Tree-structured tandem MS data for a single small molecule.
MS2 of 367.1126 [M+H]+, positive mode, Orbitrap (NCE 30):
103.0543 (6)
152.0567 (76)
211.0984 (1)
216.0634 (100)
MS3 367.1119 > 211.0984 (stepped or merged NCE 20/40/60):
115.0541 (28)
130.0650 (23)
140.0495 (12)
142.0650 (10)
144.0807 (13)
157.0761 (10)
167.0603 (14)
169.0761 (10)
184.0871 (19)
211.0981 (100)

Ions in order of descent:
C15H14F3N6O2+ -(C3H3F3N2O2)-> C12H11N4+
formula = C15H13F3N6O2
smiles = Nc1nc(OCc2ccc(CNC(=O)C(F)(F)F)cc2)c2[nH]cnc2n1
